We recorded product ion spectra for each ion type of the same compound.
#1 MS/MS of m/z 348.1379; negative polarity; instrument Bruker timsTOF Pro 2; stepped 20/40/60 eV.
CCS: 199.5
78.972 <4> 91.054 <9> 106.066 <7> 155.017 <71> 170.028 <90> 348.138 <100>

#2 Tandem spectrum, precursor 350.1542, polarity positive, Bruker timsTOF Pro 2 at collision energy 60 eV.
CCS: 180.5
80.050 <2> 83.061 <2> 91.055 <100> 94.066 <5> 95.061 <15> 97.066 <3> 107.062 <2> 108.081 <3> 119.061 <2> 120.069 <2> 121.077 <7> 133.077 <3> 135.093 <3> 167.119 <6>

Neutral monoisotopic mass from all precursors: 349.1452 from 348.1379 as [M-H]-; 349.1469 from 350.1542 as [M+H]+.
Molecular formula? C17H23N3O3S. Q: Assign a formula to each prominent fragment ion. from the [M+H]+ precursor, 167.119 C9H15N2O+; 121.077 C7H9N2+; 95.061 C5H7N2+; 94.066 C6H8N+; 91.055 C7H7+. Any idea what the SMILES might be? Cc1ccccc1S(=O)(=O)NCC1CCCOC1c1cnn(C)c1. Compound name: 2-methyl-N-{[(2R,3S)-2-(1-methyl-1H-pyrazol-4-yl)oxan-3-yl]methyl}benzene-1-sulfonamide.
